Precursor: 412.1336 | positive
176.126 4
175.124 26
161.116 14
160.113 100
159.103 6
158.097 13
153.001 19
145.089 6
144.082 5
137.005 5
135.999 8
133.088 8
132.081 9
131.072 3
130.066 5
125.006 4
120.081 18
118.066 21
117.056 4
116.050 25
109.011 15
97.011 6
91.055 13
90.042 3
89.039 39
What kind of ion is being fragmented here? [M+H]+
What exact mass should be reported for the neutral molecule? 411.1253
Molecular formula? C21H21N3O4S
Canonical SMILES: c1(C)ccc(N2CCCC(NS(=O)(=O)c3ccccc3-c3ccno3)C2=O)cc1
What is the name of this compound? N-[1-(4-methylphenyl)-2-oxopiperidin-3-yl]-2-(1,2-oxazol-5-yl)benzene-1-sulfonamide
MS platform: Bruker timsTOF Pro 2
Collision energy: 60 eV
CCS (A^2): 193.5
